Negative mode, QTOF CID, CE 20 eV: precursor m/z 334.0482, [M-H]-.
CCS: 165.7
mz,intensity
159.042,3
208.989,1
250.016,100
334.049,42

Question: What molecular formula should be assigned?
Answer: C12H12F3N3O3S
Question: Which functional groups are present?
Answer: sulfonamide, benzene ring, trifluoromethyl
Question: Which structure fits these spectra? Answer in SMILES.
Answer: Cc1noc(C(C)NS(=O)(=O)c2cccc(C(F)(F)F)c2)n1
